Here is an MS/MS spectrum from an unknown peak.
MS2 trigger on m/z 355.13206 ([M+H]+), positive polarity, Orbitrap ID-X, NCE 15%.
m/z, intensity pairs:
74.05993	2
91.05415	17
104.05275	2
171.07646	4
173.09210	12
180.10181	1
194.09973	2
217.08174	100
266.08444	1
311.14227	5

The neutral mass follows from [M+H]+ as 355.13206 - 1.0073 = 354.1248 Da.
Mass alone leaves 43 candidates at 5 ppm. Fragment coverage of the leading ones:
C14H24F2N2O2S2 +0.2 ppm, 100%
C16H22N2O5S -0.4 ppm, 100%
C12H18F4N6S -0.6 ppm, 94%
C14H16F2N6O3 -1.2 ppm, 97%
C13H23FN2O6S -3.7 ppm, 96%
Candidate C16H22N2O5S preferred (-0.4 ppm, RDBE 7); candidates such as C14H24F2N2O2S2 achieve the same coverage only with more heteroatom kinds.
So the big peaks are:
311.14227 C15H23N2O3S+, loss of carbon dioxide (CO2)
217.08174 C8H13N2O5+, loss of C8H10S
173.09210 C7H13N2O3+, loss of C9H10O2S
171.07646 C7H11N2O3+, loss of C9H12O2S
91.05415 C7H7+, loss of C9H16N2O5S; benzyl/tropylium
Fragment-to-structure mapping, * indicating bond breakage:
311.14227 *C(C)NC(=O)C(CCSC)NC(=O)OCc1ccccc1
173.09210 *CCC(N*)C(=O)NC(C)C(=O)O
171.07646 *CCC(N*)C(=O)NC(C)C(=O)O
91.05415 *Cc1ccccc1
Match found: C16H22N2O5S / N(C(=O)C(CCSC)NC(=O)OCc1ccccc1)C(C)C(=O)O
